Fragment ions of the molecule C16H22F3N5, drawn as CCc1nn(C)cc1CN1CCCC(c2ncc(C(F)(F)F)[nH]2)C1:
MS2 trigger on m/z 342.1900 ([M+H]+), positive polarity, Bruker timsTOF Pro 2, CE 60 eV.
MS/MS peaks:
mz,intensity,formula
67.042,3,C4H5N+
68.050,3,C4H6N+
80.050,4,C5H6N+
81.057,3,
82.066,8,C5H8N+
94.066,2,C6H8N+
95.061,17,C5H7N2+
96.081,3,C6H10N+
97.077,3,C5H9N2+
108.069,5,
123.092,100,C7H11N2+
Ion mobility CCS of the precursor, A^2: 176.7
